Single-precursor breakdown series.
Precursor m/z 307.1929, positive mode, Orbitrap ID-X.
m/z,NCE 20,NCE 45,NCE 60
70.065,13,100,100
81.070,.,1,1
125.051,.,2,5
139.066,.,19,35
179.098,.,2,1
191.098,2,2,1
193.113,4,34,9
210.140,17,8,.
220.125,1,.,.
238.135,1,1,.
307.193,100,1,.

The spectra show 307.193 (C16H24FN4O+) as the strongest signal at low energy, with 70.065 (C4H8N+) taking its place at high energy.
{"adduct": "[M+H]+", "fragments": "210.140 C11H17FN3+, 193.113 C11H14FN2+, 139.066 C7H8FN2+, 70.065 C4H8N+", "formula": "C16H23FN4O", "smiles": "O=C(NCC1CCCN(c2ccc(F)cn2)C1)C1CCCN1"}
